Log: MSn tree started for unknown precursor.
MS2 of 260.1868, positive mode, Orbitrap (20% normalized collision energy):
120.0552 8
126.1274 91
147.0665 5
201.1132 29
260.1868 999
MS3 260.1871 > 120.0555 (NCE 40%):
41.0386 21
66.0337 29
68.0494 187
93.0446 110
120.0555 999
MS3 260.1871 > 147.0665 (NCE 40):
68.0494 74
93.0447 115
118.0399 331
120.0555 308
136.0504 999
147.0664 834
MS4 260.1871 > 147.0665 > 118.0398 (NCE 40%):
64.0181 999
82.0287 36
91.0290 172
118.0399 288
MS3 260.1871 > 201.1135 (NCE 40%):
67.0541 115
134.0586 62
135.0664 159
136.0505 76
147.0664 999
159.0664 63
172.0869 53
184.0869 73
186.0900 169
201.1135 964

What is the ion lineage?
C14H22N5+ -(C8H16N2)-> C6H6N3+
C14H22N5+ -(C7H15N)-> C7H7N4+ -(CH3N)-> C6H4N3+
C14H22N5+ -(C3H9N)-> C11H13N4+
ADDUCT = [M+H]+
FORMULA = C14H21N5
SMILES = CCCN1CCC(CNc2nccc3[nH]cnc23)C1
